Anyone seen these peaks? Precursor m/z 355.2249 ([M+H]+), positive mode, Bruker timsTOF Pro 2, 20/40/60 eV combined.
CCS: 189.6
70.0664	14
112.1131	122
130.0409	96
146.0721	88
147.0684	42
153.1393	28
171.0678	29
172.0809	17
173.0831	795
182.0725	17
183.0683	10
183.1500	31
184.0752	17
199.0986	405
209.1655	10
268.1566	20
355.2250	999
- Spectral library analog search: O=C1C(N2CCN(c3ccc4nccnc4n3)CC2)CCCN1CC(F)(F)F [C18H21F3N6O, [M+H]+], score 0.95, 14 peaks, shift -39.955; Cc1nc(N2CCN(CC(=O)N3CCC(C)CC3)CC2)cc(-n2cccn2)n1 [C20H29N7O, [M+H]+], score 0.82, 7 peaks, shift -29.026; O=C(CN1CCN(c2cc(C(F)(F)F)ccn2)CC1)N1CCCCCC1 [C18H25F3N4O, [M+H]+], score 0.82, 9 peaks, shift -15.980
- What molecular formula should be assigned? C19H26N6O
- Elemental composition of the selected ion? C19H27N6O+
- Unsaturation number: 10
- Detected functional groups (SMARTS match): lactam, tertiary amine, pyridine, piperazine
- Proposed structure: CC(C)N1CCCC(N2CCN(c3ccc4nccnc4n3)CC2)C1=O
